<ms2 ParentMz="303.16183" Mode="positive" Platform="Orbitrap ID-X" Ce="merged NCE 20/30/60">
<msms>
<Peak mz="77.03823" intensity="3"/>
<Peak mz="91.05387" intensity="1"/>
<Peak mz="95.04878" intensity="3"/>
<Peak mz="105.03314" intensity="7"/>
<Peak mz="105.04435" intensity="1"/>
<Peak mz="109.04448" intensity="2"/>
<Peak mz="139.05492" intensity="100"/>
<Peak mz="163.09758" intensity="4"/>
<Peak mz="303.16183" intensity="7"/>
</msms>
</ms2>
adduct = [M+H]+
formula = C16H19FN4O
groups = methoxy; tertiary amine; benzene ring; piperazine; pyrimidine; aryl fluoride
smiles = COc1ccc(CN2CCN(c3ncccn3)CC2)cc1F
